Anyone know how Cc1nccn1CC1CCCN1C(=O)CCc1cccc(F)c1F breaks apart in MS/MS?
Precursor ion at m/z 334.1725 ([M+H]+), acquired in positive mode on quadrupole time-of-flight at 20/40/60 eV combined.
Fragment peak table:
strong (>30%): 252.1202 [C14H16F2NO+]
medium (5-30%): 84.0815 [C5H10N+] 127.0358 [C7H5F2+] 141.0514 [C8H7F2+] 334.1733 [C18H22F2N3O+]
weak (<5%): 101.0392 121.0453 [C8H6F+]
